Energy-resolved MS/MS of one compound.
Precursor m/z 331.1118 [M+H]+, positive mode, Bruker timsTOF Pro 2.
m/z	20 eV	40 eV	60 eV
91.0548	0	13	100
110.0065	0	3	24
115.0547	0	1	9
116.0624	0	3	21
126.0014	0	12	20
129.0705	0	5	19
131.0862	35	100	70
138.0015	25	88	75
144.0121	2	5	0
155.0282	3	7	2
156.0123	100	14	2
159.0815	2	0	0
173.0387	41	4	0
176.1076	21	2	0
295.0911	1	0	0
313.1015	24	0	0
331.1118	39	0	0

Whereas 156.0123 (C6H6NO2S+) is the most intense fragment under gentle conditions, 91.0548 (C7H7+) prevails under harsh ones.
{"fragments": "313.1015 C17H17N2O2S+; 176.1076 C11H14NO+; 156.0123 C6H6NO2S+; 138.0015 C6H4NOS+; 131.0862 C10H11+; 129.0705 C10H9+; 126.0014 C5H4NOS+; 116.0624 C9H8+", "formula": "C17H18N2O3S", "smiles": "O=C(O)c1csc(CCNC(=O)C2CCc3ccccc3C2)n1"}
